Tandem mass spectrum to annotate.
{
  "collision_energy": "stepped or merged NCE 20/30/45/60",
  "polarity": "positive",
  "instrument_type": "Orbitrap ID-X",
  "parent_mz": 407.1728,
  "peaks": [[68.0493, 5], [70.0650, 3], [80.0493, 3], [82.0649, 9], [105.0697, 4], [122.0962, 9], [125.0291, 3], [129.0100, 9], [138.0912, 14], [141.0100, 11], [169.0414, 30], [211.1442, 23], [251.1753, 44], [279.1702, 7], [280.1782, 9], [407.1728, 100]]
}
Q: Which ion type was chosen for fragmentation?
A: [M+H]+
Q: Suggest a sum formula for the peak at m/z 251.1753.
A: C14H23N2O2+
Q: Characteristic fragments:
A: 70.0650 = pyrrolinium (proline/pyrrolidine immonium)
Q: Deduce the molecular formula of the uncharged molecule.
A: C21H27ClN2O4
Q: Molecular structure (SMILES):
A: N1(C)CC2(CC3CCC(C2)N3C(=O)C(C)(C)Oc2ccc(Cl)cc2)OCC1=O
